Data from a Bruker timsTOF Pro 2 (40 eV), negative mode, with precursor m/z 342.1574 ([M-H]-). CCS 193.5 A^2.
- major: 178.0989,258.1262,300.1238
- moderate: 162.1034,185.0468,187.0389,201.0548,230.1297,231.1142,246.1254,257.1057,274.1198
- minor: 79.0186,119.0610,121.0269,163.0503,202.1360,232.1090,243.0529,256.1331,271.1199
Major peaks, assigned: 178.0989 C9H12N3O-, 162.1034 C9H12N3-. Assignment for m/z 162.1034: C9H12N3-. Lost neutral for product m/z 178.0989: C8H8N2O2. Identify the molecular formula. C17H21N5O3. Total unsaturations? 10. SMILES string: c1(=O)c2c(C(=O)Nc3cc(CC(C)(C)C)n[nH]3)c(C)oc2ncn1C.
